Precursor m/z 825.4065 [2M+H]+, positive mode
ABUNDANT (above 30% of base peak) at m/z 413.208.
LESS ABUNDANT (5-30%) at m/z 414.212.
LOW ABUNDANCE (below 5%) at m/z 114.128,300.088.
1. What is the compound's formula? C23H28N2O5
2. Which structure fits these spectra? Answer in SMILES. CCC1CCCN(C(=O)c2cc(NC(=O)c3cc(OC)cc(OC)c3)ccc2O)C1
3. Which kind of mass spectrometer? Bruker timsTOF Pro 2
4. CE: 40 eV
5. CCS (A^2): 295.2
